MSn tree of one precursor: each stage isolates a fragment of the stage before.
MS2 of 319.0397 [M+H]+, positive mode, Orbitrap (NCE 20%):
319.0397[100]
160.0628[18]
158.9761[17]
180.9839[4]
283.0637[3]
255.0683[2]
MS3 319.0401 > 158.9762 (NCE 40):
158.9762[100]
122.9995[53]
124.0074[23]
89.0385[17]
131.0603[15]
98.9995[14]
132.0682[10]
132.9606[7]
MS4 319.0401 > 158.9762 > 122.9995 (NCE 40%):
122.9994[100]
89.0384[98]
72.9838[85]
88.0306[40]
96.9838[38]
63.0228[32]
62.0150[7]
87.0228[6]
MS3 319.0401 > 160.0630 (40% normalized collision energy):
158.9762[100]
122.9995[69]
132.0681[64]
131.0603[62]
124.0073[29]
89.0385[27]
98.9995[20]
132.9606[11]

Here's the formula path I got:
C16H13Cl2N2O+ -(C9H8N2O)-> C7H5Cl2+ -(ClH)-> C7H4Cl+
C16H13Cl2N2O+ -(C7H5Cl2)-> C9H8N2O+
What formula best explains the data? C16H12Cl2N2O
Which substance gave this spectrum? 1-(2,6-dichlorobenzyl)-3-methyl-2(1H)-quinoxalinone
SMILES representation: c12ccccc1n(Cc1c(Cl)cccc1Cl)c(=O)c(C)n2
